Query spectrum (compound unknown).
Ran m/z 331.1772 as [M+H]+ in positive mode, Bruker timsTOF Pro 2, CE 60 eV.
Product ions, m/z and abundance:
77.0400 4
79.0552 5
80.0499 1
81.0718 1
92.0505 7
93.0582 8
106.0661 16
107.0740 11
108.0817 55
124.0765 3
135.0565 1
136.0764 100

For [M+H]+ the neutral molecule weighs 331.1772 - 1.0073 = 330.1699.
The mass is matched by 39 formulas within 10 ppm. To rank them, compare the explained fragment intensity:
C17H22N4O3 +2.2 ppm, 100%
C15H19FN8 -5.3 ppm, 100%
C22H22N2O -10.0 ppm, 100%
Both C17H22N4O3 and C15H19FN8 annotate the same product ions, yet the formula is C17H22N4O3 (+2.2 ppm, RDBE 9).
Main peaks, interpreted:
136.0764 C8H10NO+, loss of C9H13N3O2
124.0765 C7H10NO+, loss of C10H13N3O2
108.0817 C7H10N+, loss of C10H13N3O3
107.0740 C7H9N+, loss of C10H14N3O3
106.0661 C7H8N+, loss of C10H15N3O3
93.0582 C6H7N+, loss of C11H16N3O3
92.0505 C6H6N+, loss of C11H17N3O3
These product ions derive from Cc1ccc(CNC(=O)c2n[nH]c3c2CC(C)OC3C)c(=O)n1C, molecular formula C17H22N4O3.
